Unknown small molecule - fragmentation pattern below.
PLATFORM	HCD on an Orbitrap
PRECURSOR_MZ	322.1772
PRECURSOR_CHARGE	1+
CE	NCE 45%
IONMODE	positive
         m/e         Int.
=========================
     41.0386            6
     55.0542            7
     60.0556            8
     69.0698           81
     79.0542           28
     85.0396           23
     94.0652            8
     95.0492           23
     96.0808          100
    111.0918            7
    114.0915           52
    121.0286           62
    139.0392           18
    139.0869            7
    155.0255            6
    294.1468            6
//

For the [M+H]+ case the neutral comes to 322.1772 - 1.0073 = 321.1699 Da.
12 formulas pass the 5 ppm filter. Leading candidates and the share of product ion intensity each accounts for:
C13H24FN3O5 -0.2 ppm, 81%
C9H23N9O2S +1.2 ppm, 81%
C16H23N3O4 +3.3 ppm, 97%
C14H25F2N3OS +4.0 ppm, 83%
m/z 121.0286 fits C7H5O2+ from C16H23N3O4 but has no sub-formula in C14H25F2N3OS.
The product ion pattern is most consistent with C16H23N3O4 (mass error +3.3 ppm, RDBE 7).
Assign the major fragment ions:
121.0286 C7H5O2+, loss of C9H19N3O2
96.0808 C6H10N+, loss of C10H14N2O4
95.0492 C6H7O+, loss of C10H17N3O3
79.0542 C6H7+, loss of C10H17N3O4
69.0698 C5H9+, loss of C11H15N3O4
Each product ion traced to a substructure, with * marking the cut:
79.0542 *c1ccc(*)cc1
69.0698 *CCCCC*
On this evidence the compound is gabexate (C16H23N3O4), SMILES CCOC(=O)c1ccc(OC(=O)CCCCCN=C(N)N)cc1.
Chemotaxonomic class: Benzene and substituted derivatives / Benzoic acids and derivatives
